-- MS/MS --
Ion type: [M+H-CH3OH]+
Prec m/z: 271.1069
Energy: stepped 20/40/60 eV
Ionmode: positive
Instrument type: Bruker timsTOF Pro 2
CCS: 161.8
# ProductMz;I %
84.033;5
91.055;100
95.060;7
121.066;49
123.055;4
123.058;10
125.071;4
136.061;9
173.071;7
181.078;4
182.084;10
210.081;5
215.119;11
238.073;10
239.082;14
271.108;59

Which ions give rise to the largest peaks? 239.082 C14H11N2O2+, 238.073 C14H10N2O2+, 215.119 C13H15N2O+, 121.066 C8H9O+, 91.055 C7H7+
Class-specific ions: 91.055 = benzyl/tropylium
Formula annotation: C16H18N2O4
Output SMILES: COC(=O)c1[nH]c(C)cc1NC(=O)Cc1ccccc1OC
Molecule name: methyl 3-[2-(2-methoxyphenyl)acetamido]-5-methyl-1H-pyrrole-2-carboxylate
